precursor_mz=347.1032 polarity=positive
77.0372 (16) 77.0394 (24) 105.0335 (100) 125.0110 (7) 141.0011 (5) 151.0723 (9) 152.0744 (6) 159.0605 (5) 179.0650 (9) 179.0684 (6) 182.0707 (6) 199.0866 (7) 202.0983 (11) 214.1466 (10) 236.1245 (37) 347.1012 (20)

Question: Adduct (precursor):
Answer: [M+Na]+
Question: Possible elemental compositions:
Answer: C15H20N2O4S (-1.2 ppm), C16H21O5P (+4.1 ppm), C14H25ClO4S (-6.9 ppm), C18H16N2O4 (+9.2 ppm); 62 CHNOPSFCl formulas within 10 ppm
Question: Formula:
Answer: C15H20N2O4S
Question: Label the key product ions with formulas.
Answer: 159.0605 C6H11N2OS+; 141.0011 C6H5O2S+; 105.0335 C7H5O+; 77.0394 C6H5+
Question: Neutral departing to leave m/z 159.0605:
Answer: C9H9NaO3
Question: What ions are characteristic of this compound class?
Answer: 77.0394 = phenyl
Question: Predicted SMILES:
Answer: CC(=O)N1CCCN(S(=O)(=O)c2ccc3c(c2)CCO3)CC1
Question: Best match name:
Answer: 1-[4-(2,3-dihydro-1-benzofuran-5-sulfonyl)-1,4-diazepan-1-yl]ethan-1-one
Question: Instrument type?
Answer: Bruker timsTOF Pro 2
Question: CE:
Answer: 40 eV
Question: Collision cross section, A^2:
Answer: 178.6
